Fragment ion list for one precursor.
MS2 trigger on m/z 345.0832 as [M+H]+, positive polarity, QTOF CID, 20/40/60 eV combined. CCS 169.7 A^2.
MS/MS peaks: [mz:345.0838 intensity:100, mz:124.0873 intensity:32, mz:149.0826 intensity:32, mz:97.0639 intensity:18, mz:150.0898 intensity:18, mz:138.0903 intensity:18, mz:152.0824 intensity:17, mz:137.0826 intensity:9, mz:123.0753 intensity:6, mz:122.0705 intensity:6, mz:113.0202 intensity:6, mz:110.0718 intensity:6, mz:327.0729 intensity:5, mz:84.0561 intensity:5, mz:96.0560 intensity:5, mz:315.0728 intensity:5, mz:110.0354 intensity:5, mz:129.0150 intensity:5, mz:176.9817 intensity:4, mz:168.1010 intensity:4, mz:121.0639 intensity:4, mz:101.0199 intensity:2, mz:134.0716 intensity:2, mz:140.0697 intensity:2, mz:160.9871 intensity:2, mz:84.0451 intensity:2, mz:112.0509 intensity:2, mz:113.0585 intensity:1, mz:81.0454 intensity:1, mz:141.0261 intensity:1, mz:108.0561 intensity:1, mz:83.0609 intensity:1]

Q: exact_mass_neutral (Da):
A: 344.0755
Q: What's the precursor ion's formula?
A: C13H15F2N4O3S+
Q: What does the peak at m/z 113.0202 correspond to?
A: C6H3F2+
Q: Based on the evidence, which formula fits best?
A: C13H14F2N4O3S
Q: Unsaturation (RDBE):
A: 8
Q: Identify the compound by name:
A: 2,4-difluoro-N-[(2R,3S)-2-(3-methyl-1H-1,2,4-triazol-5-yl)oxolan-3-yl]benzene-1-sulfonamide
Q: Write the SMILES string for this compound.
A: Cc1n[nH]c(C2OCCC2NS(=O)(=O)c2ccc(F)cc2F)n1
